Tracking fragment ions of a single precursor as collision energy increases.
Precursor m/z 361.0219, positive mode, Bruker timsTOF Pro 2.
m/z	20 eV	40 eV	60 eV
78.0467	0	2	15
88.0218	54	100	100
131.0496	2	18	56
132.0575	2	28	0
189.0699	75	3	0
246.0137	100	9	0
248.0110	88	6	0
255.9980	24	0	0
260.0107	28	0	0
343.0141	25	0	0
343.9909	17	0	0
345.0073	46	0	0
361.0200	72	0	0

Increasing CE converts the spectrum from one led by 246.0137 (C9H13BrNO2+) to one led by 88.0218 (C3H6NS+).
adduct	[M+H]+
fragments	345.0073 C13H16BrNO3S+, 343.0141 C13H16BrN2O2S+, 255.9980 C10H11BrNO2+, 246.0137 C9H13BrNO2+, 189.0699 C7H13N2O2S+, 132.0575 C9H8O+, 131.0496 C9H7O+, 88.0218 C3H6NS+
formula	C13H17BrN2O3S
smiles	O=C(NCC(O)COc1ccccc1Br)C1CSCN1
